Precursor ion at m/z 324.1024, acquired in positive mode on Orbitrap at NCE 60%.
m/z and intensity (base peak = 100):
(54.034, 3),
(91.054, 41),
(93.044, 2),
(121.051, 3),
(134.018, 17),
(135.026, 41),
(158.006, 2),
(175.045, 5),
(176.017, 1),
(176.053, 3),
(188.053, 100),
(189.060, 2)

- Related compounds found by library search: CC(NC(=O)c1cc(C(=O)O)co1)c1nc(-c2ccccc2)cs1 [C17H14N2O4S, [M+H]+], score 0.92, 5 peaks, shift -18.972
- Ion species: [M+H]+
- Possible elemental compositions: C6H17Cl2F2N9 (-0.2 ppm), C15H13N7S (-0.6 ppm), C9H12F3N7O3 (-0.8 ppm); 33 CHNOPSFCl formulas within 5 ppm
- Chemical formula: C15H13N7S
- Write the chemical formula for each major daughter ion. 188.053 C11H10NS+; 175.045 C10H9NS+
- RDBE: 13
- Translate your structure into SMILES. c1ccc(-c2csc(CCNc3ccc4nnnn4n3)n2)cc1
